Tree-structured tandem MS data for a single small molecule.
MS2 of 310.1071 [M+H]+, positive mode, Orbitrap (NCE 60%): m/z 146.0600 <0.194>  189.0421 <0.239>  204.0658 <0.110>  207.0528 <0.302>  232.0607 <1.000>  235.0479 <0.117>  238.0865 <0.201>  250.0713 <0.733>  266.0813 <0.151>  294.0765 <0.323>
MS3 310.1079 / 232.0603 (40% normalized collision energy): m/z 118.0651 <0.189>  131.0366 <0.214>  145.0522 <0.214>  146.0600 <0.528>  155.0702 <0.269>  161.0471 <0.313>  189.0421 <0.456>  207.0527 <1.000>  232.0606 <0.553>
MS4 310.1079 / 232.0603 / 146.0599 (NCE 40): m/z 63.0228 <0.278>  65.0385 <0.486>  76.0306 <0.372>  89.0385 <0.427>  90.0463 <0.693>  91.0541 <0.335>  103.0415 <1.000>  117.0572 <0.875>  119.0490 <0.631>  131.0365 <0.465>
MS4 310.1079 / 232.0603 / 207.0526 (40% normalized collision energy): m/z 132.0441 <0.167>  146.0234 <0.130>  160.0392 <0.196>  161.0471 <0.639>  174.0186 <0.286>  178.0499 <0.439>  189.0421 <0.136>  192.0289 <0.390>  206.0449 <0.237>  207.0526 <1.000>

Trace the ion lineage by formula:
C18H16NO4+, minus C6H6 gives C12H10NO4+, minus C3H2O3 gives C9H8NO+
C18H16NO4+, minus C6H6 gives C12H10NO4+, minus C2H gives C10H9NO4+
Which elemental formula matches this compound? C18H15NO4. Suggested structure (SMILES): COc1cc(OC)c2c(=O)c(C(=O)c3ccccc3)c[nH]c2c1.
